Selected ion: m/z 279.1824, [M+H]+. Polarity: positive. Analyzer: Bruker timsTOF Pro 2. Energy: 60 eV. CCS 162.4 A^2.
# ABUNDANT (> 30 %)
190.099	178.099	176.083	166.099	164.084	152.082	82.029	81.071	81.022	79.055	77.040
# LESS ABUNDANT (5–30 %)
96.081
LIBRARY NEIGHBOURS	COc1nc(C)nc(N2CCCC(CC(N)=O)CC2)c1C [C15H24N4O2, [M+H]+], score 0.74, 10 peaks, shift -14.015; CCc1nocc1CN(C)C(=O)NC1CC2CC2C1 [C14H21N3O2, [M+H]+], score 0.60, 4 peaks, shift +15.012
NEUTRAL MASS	278.1743
FORMULA	C14H22N4O2
FRAGMENTS	178.099 C9H12N3O+, 166.099 C8H12N3O+, 82.029 C4H4NO+, 81.071 C6H9+, 79.055 C6H7+
GROUPS	amide; methoxy; piperidine; pyrimidine
SMILES	COc1nc(C)nc(N2CCCC(CC(N)=O)C2)c1C
